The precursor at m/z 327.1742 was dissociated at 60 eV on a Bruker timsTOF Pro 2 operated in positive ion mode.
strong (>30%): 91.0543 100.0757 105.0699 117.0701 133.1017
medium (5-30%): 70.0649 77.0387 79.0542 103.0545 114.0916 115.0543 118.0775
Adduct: [M+H]+
Neutral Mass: 326.1664
Formula: C16H26N2O3S
Fragments: 133.1017 C10H13+; 117.0701 C9H9+; 100.0757 C5H10NO+
Smiles: Cc1cc(C)c(C)c(S(=O)(=O)NCCN2CCOCC2)c1C
